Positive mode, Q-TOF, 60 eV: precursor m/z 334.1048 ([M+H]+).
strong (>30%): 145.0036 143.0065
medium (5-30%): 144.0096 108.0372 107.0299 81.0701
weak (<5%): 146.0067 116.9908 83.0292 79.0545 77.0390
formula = C15H21ClFNO2S
smiles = CCC(NCC1CCS(=O)(=O)CC1)c1cccc(Cl)c1F
